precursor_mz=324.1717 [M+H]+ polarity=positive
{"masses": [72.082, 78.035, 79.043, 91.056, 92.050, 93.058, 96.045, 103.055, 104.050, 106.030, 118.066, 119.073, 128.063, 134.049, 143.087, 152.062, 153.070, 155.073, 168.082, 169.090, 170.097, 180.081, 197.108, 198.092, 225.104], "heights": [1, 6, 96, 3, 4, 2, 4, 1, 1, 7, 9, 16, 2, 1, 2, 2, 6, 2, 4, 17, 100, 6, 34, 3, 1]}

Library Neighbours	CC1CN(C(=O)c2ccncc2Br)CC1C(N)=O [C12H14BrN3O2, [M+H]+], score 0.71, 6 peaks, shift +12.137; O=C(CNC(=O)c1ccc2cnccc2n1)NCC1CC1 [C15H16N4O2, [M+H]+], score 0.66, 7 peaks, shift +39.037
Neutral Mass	323.1634
Formula	C19H21N3O2
Groups	amide, benzene ring, pyridine, pyrrolidine
Smiles	O=C(NC(Cc1ccccc1)C(=O)N1CCCC1)c1ccncc1
Instrument	Bruker timsTOF Pro 2
Collision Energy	60 eV
Ccs	186.7
